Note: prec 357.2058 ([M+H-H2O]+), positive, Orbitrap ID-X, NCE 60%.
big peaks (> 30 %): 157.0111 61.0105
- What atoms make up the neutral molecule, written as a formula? C22H30O5
